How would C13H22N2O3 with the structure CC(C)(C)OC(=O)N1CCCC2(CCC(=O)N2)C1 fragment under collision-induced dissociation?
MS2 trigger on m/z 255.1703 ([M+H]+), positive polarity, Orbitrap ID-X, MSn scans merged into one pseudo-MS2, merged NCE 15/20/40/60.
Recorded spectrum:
55.018 4 C3H3O+
79.054 8 C6H7+
80.049 6 C5H6N+
81.057 12 C5H7N+
84.044 6 C4H6NO+
96.081 100 C6H10N+
127.086 26 C6H11N2O+
138.091 4 C8H12NO+
140.070 15 C7H10NO2+
155.118 4 C8H15N2O+
181.097 70 C9H13N2O2+
199.108 79 C9H15N2O3+
